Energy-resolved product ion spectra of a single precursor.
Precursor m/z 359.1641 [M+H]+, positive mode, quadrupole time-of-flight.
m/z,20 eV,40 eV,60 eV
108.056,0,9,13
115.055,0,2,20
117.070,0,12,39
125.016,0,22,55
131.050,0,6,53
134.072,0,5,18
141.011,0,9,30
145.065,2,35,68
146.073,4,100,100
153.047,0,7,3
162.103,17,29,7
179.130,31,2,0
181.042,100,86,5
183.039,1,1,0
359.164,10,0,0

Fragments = 181.042 C10H10ClO+; 179.130 C9H15N4+; 162.103 C9H12N3+; 145.065 C10H9O+; 141.011 C7H6ClO+; 134.072 C7H8N3+; 131.050 C9H7O+; 125.016 C7H6Cl+
Formula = C19H23ClN4O
Smiles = Clc1cccc2c1OCCCC2NC1CCN(c2ncccn2)CC1
